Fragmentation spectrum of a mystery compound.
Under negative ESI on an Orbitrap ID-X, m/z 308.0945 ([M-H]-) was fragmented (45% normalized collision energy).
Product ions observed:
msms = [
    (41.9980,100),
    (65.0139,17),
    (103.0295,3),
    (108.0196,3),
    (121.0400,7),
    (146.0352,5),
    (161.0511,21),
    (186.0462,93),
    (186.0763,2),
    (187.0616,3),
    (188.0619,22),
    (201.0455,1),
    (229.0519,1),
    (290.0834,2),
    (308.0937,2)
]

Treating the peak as [M-H]- leaves a neutral of 308.0945 + 1.0073 = 309.1018 Da.
Candidates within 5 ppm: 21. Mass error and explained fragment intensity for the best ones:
C8H16FN7O3S -0.5 ppm, 97%
C9H20N5O3PS -2.2 ppm, 96%
C16H12FN5O -2.6 ppm, 99%
C11H15N7O2S +3.2 ppm, 98%
The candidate C16H12FN5O wins on explained fragment intensity; error -2.6 ppm, RDBE 13.
Fragment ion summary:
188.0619 C10H7FN3-, loss of C6H4N2O
186.0462 C10H5FN3-, loss of C6H6N2O
161.0511 C9H6FN2-, loss of C7H5N3O
65.0139 C3HN2-, loss of C13H10FN3O
41.9980 CNO-, loss of C15H11FN4; cyanate
Which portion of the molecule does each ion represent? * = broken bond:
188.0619 *N=Cc1cn[nH]c1-c1ccc(F)cc1
186.0462 *N=Cc1cn[nH]c1-c1ccc(F)cc1
161.0511 *c1cn[nH]c1-c1ccc(F)cc1
65.0139 *c1cn[nH]c1*
Structure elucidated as O=C(NN=Cc1cn[nH]c1-c1ccc(F)cc1)c1ccncc1; its formula is C16H12FN5O.
